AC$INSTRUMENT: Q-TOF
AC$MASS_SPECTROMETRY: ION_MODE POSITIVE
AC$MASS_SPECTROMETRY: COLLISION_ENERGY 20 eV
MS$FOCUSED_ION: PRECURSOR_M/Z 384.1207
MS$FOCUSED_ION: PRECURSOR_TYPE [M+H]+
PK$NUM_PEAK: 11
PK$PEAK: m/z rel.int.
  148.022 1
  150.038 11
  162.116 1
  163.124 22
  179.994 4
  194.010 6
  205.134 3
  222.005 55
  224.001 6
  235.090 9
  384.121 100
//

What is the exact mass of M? 383.1126. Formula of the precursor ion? C20H22N3OS2+. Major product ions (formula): 235.090 C12H15N2OS+, 222.005 C10H8NOS2+, 205.134 C12H17N2O+, 194.010 C9H8NS2+, 179.994 C8H6NS2+, 163.124 C10H15N2+, 150.038 C8H8NS+. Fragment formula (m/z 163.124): C10H15N2+. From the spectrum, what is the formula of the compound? C20H21N3OS2. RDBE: 12. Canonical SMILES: O=C(CSCc1nc2ccccc2s1)N1CCN(c2ccccc2)CC1.
